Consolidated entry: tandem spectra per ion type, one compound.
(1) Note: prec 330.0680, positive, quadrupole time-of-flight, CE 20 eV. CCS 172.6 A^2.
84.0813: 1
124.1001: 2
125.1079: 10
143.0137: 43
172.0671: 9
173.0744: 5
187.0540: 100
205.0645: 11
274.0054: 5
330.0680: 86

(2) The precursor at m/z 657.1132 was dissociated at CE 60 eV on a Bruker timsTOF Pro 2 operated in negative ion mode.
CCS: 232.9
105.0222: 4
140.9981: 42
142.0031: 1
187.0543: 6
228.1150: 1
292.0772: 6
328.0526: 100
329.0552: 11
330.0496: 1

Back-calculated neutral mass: 329.0607 from 330.0680 as [M+H]+; 329.0602 from 657.1132 as [2M-H]-.
1. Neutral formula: C13H16ClN3O3S
2. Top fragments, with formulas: from the [2M-H]- precursor, 328.0526 C13H15ClN3O3S-; 187.0543 C7H11N2O2S-
3. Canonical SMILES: CC(C)Cn1cnc(S(=O)(=O)Nc2cc(O)ccc2Cl)c1
4. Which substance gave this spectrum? N-(2-chloro-5-hydroxyphenyl)-1-(2-methylpropyl)-1H-imidazole-4-sulfonamide
